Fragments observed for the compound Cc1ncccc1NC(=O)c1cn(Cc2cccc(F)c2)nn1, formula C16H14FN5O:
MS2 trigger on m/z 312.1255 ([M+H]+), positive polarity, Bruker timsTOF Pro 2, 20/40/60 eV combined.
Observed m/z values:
93.0573	17
109.0454	18	C7H6F+
118.0531	27
119.0609	100	C7H7N2+
121.0767	20
133.0766	21
135.0556	23	C7H7N2O+
149.0718	21
175.0750	51
256.1253	18
284.1201	41
312.1261	32	C16H15FN5O+
Collision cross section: 180.8
